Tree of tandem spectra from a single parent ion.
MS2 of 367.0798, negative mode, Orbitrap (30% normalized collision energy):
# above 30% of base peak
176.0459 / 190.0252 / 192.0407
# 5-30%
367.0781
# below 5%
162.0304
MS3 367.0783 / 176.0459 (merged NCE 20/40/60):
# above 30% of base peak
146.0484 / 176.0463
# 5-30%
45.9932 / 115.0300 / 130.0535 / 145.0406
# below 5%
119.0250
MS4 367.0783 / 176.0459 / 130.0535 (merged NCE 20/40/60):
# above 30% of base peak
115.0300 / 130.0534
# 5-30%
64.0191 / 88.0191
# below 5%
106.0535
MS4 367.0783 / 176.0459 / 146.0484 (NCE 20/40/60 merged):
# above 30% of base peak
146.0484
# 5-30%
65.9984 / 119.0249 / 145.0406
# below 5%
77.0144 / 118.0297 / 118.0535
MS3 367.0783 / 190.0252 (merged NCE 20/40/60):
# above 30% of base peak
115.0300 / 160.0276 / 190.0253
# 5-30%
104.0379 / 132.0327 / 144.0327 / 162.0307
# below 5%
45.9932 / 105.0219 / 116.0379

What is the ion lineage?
C16H11N6O5-, minus C8H5N3O3 gives C8H6N3O2-, minus NO2 gives C8H6N2-
C16H11N6O5-, minus C8H5N3O3 gives C8H6N3O2-, minus NO gives C8H6N2O-
C16H11N6O5-, minus C8H7N3O2 gives C8H4N3O3-
Adduct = [M-H]-
Formula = C16H12N6O5
Class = Organoheterocyclic compounds > Benzimidazoles
Smiles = c1c([N+](=O)[O-])ccc2nc(COCc3nc4ccc([N+](=O)[O-])cc4[nH]3)[nH]c12
